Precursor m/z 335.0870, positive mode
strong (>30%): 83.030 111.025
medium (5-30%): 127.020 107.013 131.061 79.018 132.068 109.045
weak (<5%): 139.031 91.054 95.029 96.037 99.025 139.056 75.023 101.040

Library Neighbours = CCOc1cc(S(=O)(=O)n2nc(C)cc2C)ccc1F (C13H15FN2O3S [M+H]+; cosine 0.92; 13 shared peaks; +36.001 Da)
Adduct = [M+H]+
Formula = C16H15FN2O3S
Fragments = 132.068 C8H8N2+; 131.061 C8H7N2+; 111.025 C6H4FO+; 109.045 C7H6F+; 95.029 C6H4F+; 91.054 C7H7+; 83.030 C5H4F+
Diagnostic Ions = 109.045 = fluorobenzyl
Smiles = CCOc1cc(S(=O)(=O)n2c(C)nc3ccccc32)ccc1F
Name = 1-(3-ethoxy-4-fluorobenzenesulfonyl)-2-methyl-1H-1,3-benzodiazole
Instrument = Bruker timsTOF Pro 2
Collision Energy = 60 eV
Ccs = 172.9
